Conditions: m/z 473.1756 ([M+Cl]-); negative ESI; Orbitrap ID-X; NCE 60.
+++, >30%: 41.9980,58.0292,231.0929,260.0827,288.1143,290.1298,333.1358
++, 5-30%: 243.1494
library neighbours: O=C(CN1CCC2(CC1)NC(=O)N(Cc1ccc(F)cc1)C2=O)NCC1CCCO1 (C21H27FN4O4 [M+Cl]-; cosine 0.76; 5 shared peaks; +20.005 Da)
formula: C24H27FN4O3
precursor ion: C24H27ClFN4O3-
fragments: 243.1494 C15H19N2O-; 58.0292 C2H4NO-; 41.9980 CNO-
diagnostic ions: 41.9980 = cyanate
smiles: O=C(CN1CCC2(CC1)NC(=O)N(Cc1ccc(F)cc1)C2=O)NCCc1ccccc1
